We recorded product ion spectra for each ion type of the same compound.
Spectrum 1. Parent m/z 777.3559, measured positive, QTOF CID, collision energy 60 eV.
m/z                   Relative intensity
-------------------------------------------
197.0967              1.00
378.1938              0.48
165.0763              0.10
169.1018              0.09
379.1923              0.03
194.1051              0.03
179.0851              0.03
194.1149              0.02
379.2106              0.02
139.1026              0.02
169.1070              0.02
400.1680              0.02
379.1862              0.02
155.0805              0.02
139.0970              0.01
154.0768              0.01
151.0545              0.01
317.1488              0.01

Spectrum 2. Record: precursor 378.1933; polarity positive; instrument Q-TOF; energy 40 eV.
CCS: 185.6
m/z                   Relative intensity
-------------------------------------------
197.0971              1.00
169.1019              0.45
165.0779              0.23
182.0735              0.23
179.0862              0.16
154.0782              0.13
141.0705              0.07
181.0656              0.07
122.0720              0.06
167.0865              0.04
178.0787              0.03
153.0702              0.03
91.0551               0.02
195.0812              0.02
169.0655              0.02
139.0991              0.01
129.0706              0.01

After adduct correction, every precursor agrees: 377.1833 from 777.3559 as [2M+Na]+, 377.1860 from 378.1933 as [M+H]+.
Q: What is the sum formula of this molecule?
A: C21H23N5O2
Q: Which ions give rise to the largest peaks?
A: from the [2M+Na]+ precursor, 197.0967 C14H13O+, 194.1051 C8H12N5O+, 169.1018 C13H13+, 165.0763 C7H9N4O+
Q: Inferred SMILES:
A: n1cnc2n1CC(NC(=O)NCc1ccccc1Oc1cccc(C)c1)CC2
